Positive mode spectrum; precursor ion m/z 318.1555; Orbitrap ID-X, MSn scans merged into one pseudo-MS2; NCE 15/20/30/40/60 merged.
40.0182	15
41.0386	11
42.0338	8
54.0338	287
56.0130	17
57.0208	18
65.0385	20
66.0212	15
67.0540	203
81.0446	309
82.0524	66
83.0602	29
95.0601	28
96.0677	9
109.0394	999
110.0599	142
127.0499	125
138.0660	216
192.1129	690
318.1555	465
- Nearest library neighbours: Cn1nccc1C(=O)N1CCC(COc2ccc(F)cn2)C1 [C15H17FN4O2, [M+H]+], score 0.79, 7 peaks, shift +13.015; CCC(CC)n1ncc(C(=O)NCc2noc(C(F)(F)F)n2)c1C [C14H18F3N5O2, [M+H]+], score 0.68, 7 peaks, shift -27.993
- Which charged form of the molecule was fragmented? [M+H]+
- Give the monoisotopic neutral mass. 317.1488
- Formulas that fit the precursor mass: C11H23F3N3O2P (+0.7 ppm), C10H20ClN9O (+0.9 ppm), C15H19N5O3 (-1.8 ppm), C10H22F3N5OS (-4.7 ppm); 17 CHNOPSFCl formulas within 5 ppm
- What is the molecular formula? C15H19N5O3
- Which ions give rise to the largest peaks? 192.1129 C10H14N3O+; 138.0660 C6H8N3O+; 127.0499 C5H7N2O2+; 110.0599 C6H8NO+; 109.0394 C5H5N2O+; 81.0446 C4H5N2+; 67.0540 C5H7+; 54.0338 C3H4N+
- Structure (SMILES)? COc1cnc(OC2CCN(C(=O)c3cncn3C)CC2)nc1
